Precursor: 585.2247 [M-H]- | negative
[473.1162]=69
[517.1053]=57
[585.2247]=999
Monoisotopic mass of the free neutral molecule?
586.2340
What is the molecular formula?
C31H31FN6O5
Determine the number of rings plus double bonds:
19
Which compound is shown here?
Tyrosine kinase inhibitor
Proposed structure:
c1(C(=O)NCCN2CCOCC2)cc2c(Oc3ccc(NC(=O)C4(C(=O)Nc5ccc(F)cc5)CC4)cc3)ccnc2[nH]1
MS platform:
Orbitrap ID-X
Which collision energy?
NCE 20
